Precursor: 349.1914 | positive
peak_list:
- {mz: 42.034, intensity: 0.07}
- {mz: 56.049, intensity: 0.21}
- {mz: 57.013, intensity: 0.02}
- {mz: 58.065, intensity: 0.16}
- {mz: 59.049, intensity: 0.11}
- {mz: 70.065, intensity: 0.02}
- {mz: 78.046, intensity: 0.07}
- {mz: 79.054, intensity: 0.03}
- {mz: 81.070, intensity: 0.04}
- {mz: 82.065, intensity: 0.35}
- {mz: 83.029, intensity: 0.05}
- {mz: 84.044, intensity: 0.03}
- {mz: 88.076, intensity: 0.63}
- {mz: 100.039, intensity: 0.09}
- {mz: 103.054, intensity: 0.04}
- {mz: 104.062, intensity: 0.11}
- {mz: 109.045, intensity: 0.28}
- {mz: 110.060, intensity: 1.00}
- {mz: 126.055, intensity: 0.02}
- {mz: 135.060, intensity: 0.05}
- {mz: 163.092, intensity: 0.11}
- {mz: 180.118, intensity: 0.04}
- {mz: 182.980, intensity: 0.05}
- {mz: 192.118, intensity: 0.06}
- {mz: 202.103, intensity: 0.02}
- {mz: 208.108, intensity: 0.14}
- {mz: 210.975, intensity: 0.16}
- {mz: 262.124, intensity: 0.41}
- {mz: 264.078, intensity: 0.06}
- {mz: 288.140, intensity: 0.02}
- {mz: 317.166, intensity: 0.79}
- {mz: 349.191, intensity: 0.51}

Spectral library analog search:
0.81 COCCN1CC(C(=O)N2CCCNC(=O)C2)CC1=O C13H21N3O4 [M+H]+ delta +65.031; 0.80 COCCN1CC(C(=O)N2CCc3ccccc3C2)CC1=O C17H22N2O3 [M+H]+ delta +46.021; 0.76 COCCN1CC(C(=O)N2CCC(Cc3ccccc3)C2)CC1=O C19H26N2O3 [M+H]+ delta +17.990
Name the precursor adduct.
[M+H]+
Formula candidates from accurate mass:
C13H26FN6O2P (+0.7 ppm), C14H25F5N2O2 (+1.4 ppm), C19H25FN2O3 (-2.3 ppm); 22 CHNOPSFCl formulas within 5 ppm
State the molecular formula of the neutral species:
C19H25FN2O3
Structurally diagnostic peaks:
109.045 = fluorobenzyl
What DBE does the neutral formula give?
8
Write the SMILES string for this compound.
COCCN1CC(C(=O)N2CCCC2Cc2cccc(F)c2)CC1=O
Instrument:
Orbitrap ID-X, MSn scans merged into one pseudo-MS2
CE:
merged NCE 20/30/40/60
